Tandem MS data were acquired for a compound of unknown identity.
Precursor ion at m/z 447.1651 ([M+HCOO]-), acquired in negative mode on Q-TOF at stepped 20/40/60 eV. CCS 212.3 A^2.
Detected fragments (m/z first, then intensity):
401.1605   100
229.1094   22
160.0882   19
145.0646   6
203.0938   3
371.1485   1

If [M+HCOO]- is correct, the neutral compound is 447.1651 - 44.9982 = 402.1669 Da.
For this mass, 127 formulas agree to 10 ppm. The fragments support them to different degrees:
C21H21F3N4O +0.4 ppm, 100%
C19H18N10O +1.0 ppm, 100%
C22H26O7 -2.4 ppm, 100%
Explained-intensity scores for C21H21F3N4O and C22H26O7 are indistinguishable; the molecular formula is C21H21F3N4O (+0.4 ppm, RDBE 12).
Taking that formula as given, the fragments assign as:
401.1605 C21H20F3N4O-, loss of formic acid from the adduct (CH2O2)
229.1094 C12H13N4O-, loss of C10H9F3O2
160.0882 C9H10N3-, loss of C13H12F3NO3
Fragment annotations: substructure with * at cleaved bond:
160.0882 *c1cc2c(C)nn(C)c2nc1C
The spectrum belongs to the C21H21F3N4O compound Cc1nc2c(cc1C(=O)NC1CC(c3ccc(C(F)(F)F)cc3)C1)c(C)nn2C.
